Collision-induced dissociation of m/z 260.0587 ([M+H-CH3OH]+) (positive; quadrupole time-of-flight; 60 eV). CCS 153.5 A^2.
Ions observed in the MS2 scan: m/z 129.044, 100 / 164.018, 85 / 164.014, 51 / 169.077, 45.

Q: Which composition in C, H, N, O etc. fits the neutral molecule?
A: C14H14ClN3O2
Q: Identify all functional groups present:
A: amide, methoxy, pyridine, aryl chloride
Q: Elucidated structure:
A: COC(C(=O)Nc1ccc2cc(Cl)cnc2n1)C1CC1
Q: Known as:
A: N-(6-chloro-1,8-naphthyridin-2-yl)-2-cyclopropyl-2-methoxyacetamide
